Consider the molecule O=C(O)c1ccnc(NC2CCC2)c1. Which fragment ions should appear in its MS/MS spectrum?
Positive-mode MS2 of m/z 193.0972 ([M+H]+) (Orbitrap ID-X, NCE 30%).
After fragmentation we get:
strong (>30%): 55.0542
medium (5-30%): 139.0501 193.0971 151.0501 147.0917
weak (<5%): 165.0659
